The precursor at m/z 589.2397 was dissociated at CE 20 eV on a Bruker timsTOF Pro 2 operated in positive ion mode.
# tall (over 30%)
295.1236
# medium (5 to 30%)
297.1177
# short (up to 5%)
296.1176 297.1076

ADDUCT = [2M+H]+
FORMULA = C13H18N4O2S
